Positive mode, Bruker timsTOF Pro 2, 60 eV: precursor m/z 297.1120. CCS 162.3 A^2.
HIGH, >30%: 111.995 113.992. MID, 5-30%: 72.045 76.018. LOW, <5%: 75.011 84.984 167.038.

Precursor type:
[M+H]+
From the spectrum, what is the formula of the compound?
C13H17ClN4O2
Candidate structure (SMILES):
CN(C)C(=O)N1CCN(C(=O)c2cc(Cl)ccn2)CC1
